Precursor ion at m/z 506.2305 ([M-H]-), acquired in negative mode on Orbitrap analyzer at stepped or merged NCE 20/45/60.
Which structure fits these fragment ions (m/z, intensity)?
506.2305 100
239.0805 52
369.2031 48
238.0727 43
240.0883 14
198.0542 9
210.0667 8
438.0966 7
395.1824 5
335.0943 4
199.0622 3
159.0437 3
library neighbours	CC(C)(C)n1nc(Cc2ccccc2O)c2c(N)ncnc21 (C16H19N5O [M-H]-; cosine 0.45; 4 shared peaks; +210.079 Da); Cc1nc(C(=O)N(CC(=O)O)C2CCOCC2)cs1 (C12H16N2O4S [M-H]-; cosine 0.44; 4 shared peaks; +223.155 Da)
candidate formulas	C16H36F3N9O2S2 (-1.5 ppm), C20H37N5O8S (+2.9 ppm), C26H30FN7O3 (-3.2 ppm), C25H37N3O6S (-5.0 ppm); 117 CHNOPSFCl formulas within 5 ppm
formula	C26H30FN7O3
fragments	395.1824 C20H23N6O3-, 369.2031 C19H25N6O2-, 240.0883 C12H10N5O-, 238.0727 C12H8N5O-
class	Diazanaphthalenes / Benzodiazines
name	barasertib-HQPA
smiles	c1ccc(NC(=O)Cc2cc(Nc3ncnc4cc(OCCCN(CC)CCO)ccc34)n[nH]2)cc1F
